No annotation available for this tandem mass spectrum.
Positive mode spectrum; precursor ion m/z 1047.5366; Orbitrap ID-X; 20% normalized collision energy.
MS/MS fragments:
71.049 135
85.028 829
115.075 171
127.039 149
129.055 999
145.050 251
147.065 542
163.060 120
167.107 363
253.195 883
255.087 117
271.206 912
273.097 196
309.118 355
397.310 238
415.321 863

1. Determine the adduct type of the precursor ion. [M+H-H2O]+
2. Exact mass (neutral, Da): 1064.5403
3. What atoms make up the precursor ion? C51H83O22+
4. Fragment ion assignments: 273.097 C12H17O7+; 163.060 C6H11O5+; 147.065 C6H11O4+; 145.050 C6H9O4+; 129.055 C6H9O3+; 127.039 C6H7O3+; 85.028 C4H5O2+; 71.049 C4H7O+
5. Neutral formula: C51H84O23
6. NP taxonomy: Terpenoids > Steroids
7. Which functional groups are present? alcohol, glycoside, steroid-type tetracycle
8. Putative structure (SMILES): C12(C)CCC3C(CC=C4CC(OC5OC(CO)C(OC6OC(CO)C(O)C(O)C6O)C(O)C5OC5OC(C)C(O)C(O)C5O)CCC43C)C1CC1OC(O)(CCC(C)COC3OC(CO)C(O)C(O)C3O)C(C)C12
9. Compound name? Protodeltonin
